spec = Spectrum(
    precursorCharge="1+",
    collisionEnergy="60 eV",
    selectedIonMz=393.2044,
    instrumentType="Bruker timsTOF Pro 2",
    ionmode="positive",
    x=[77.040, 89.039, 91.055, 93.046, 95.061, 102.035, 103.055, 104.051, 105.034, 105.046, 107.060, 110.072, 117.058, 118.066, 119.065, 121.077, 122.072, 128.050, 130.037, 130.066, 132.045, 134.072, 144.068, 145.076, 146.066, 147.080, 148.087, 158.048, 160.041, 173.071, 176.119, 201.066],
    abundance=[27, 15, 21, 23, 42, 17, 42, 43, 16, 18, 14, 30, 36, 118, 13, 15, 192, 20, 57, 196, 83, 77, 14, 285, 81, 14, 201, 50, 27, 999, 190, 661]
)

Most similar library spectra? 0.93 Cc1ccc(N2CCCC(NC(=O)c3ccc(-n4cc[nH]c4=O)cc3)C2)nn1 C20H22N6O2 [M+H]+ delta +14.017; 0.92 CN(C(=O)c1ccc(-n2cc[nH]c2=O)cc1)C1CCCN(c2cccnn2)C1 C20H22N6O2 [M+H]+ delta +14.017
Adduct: [M+H]+
Candidate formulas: C19H37O2PS2 (-0.3 ppm), C21H24N6O2 (+2.7 ppm), C13H25F5N6O2 (+3.1 ppm), C18H30F2N2O3S (+6.6 ppm), C22H33O2PS (+8.2 ppm); 85 CHNOPSFCl formulas within 10 ppm
Based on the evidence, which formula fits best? C21H24N6O2
Peak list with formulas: 201.066 C11H9N2O2+; 173.071 C10H9N2O+; 148.087 C8H10N3+; 145.076 C9H9N2+; 130.066 C9H8N+
How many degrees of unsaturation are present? 13
Name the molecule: 4-(5-methyl-2-oxo-2,3-dihydro-1H-imidazol-1-yl)-N-[1-(6-methylpyridazin-3-yl)piperidin-3-yl]benzamide
Can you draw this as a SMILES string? Cc1ccc(N2CCCC(NC(=O)c3ccc(-n4c(C)c[nH]c4=O)cc3)C2)nn1
